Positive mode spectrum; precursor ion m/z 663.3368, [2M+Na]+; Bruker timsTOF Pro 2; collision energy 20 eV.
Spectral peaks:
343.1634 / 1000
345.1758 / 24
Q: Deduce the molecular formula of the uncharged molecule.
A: C17H24N2O4
Q: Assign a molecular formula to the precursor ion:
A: C34H48N4NaO8+
Q: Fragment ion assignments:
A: 343.1634 C17H24N2NaO4+
